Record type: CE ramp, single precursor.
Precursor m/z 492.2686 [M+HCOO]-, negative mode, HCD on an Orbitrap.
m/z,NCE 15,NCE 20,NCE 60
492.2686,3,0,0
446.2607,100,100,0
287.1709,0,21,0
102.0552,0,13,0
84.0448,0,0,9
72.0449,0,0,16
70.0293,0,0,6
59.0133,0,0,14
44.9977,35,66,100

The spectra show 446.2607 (C19H36N5O7-) as the strongest signal at low energy, with 44.9977 (CHO2-) taking its place at high energy.
Fragments: 446.2607 C19H36N5O7-; 72.0449 C3H6NO-; 59.0133 C2H3O2-; 44.9977 CHO2-
Formula: C19H37N5O7
Np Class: Carbohydrates; Polyols
Smiles: CNC1C(O)C(OC2C(N)CC(N)C(OC3OC(CN)=CCC3N)C2O)OCC1(C)O
Name: sisomicin
Reported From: Micromonospora inyonensis
